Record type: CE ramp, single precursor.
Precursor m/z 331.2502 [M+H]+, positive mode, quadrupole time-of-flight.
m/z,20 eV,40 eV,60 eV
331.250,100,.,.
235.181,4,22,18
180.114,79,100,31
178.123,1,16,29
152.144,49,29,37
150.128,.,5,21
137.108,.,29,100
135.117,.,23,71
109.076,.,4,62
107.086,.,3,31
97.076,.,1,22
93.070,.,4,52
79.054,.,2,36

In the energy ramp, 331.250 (C19H31N4O+) starts as the base peak and 137.108 (C8H13N2+) ends as it.
{"formula": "C19H30N4O", "smiles": "Cc1cc(C)n(CCCNC(=O)N2CC3CC4CC(C3)CC2C4)n1", "name": "N-[3-(3,5-dimethyl-1H-pyrazol-1-yl)propyl]-4-azatricyclo[4.3.1.1,3,8]undecane-4-carboxamide"}
